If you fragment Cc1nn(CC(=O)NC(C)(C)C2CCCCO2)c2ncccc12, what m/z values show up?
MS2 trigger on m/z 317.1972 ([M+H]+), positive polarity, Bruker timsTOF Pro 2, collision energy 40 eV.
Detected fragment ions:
71.0495,5 C4H7O+
109.1020,2 C8H13+
119.0614,2
127.1126,27 C8H15O+
134.0724,11 C7H8N3+
146.0721,100 C8H8N3+
191.0931,10 C9H11N4O+
